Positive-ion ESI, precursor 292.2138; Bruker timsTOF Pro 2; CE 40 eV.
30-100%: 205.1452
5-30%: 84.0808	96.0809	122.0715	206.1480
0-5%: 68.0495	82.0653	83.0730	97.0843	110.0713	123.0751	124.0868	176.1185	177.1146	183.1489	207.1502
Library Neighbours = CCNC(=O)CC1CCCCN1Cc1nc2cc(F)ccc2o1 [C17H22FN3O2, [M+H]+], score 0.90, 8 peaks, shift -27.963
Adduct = [M+H]+
Formula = C15H25N5O
Diagnostic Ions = 84.0808 = tetrahydropyridinium (piperidine type)
Smiles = O=C(CC1CCCCN1Cc1nc(C2CC2)n[nH]1)NCC
